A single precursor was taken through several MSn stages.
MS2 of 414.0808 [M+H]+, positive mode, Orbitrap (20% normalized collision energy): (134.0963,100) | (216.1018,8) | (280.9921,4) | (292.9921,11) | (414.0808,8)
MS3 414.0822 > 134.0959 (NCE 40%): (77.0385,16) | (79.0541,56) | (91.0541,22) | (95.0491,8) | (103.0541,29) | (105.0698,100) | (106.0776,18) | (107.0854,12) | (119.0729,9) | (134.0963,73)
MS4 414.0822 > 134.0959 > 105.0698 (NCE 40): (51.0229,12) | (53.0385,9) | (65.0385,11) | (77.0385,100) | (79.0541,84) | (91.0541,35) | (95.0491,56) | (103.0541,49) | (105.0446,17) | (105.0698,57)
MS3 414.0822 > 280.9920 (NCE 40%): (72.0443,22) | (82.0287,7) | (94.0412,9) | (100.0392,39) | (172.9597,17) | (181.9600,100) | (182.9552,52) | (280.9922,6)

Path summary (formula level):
C20H21BrN3O2+ -(C11H9BrN2O2)-> C9H12N+ -(CH3N)-> C8H9+
C20H21BrN3O2+ -(C9H11N)-> C11H10BrN2O2+
FORMULA: C20H20BrN3O2
NAME: N'-[(E)-(4-bromophenyl)methylidene]-1-(2,4-dimethylphenyl)-5-oxopyrrolidine-3-carbohydrazide
SMILES: Cc1ccc(N2CC(C(=O)NN=Cc3ccc(Br)cc3)CC2=O)c(C)c1
